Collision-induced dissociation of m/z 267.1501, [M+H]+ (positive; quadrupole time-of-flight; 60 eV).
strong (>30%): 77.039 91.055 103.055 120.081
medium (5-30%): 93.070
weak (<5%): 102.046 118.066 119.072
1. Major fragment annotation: 120.081 C8H10N+, 119.072 C8H9N+, 118.066 C8H8N+, 103.055 C8H7+, 93.070 C7H9+, 91.055 C7H7+, 77.039 C6H5+
2. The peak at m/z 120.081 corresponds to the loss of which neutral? C9H9NO
3. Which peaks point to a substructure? 120.081 = phenylalanine immonium; 91.055 = benzyl/tropylium; 77.039 = phenyl
4. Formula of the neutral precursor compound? C17H18N2O
5. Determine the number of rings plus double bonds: 10
6. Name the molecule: 2-amino-1-(2,3-dihydro-1H-isoindol-2-yl)-3-phenylpropan-1-one
7. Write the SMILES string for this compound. NC(Cc1ccccc1)C(=O)N1Cc2ccccc2C1
